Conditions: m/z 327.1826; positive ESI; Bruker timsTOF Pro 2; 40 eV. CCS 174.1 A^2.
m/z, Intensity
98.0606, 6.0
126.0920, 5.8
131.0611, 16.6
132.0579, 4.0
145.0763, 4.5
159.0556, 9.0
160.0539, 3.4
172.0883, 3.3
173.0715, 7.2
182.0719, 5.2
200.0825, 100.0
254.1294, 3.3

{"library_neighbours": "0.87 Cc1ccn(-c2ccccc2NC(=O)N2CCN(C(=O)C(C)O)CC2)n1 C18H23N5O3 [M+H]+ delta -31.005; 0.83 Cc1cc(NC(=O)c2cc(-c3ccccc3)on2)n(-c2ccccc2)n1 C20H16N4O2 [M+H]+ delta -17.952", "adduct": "[M+H]+", "candidate_formulas": "C15H23FN4O3 (-0.3 ppm), C11H22N10S (+1.1 ppm), C18H22N4O2 (+3.2 ppm), C13H22F4N4O (+7.2 ppm); 32 CHNOPSFCl formulas within 10 ppm", "formula": "C18H22N4O2", "precursor_ion": "C18H23N4O2+", "fragments": "200.0825 C11H10N3O+, 173.0715 C10H9N2O+, 159.0556 C9H7N2O+", "smiles": "C=C(C)CN(CC)C(=O)C(=O)Nc1ccccc1-n1nccc1C"}
